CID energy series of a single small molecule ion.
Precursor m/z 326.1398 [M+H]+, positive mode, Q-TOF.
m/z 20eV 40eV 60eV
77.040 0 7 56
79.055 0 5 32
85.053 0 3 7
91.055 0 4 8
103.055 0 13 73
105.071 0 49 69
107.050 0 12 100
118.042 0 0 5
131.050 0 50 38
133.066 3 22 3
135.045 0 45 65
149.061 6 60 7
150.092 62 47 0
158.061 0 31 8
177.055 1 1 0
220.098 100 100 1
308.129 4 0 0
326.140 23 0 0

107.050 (C7H7O+) becomes the base peak at high energy, while 220.098 (C12H14NO3+) holds that role at low energy.
- Formula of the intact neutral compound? C19H19NO4
- Resolved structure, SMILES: O=C(O)c1ccc(CCC(=O)N2CCOc3ccccc3C2)cc1
